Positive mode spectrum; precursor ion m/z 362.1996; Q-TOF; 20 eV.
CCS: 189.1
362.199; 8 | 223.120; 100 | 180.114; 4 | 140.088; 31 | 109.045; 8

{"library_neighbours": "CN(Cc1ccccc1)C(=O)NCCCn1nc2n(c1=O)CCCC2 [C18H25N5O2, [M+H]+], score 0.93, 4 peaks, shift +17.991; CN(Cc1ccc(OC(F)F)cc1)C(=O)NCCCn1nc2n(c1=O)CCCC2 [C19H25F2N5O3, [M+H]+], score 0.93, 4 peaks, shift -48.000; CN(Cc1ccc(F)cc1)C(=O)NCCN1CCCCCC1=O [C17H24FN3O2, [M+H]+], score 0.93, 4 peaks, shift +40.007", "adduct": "[M+H]+", "neutral_mass": "361.1914", "formula": "C18H24FN5O2", "fragments": "223.120 C10H15N4O2+; 140.088 C8H11FN+; 109.045 C7H6F+", "diagnostic_ions": "109.045 = fluorobenzyl", "smiles": "CN(Cc1ccc(F)cc1)C(=O)NCCCn1nc2n(c1=O)CCCC2"}
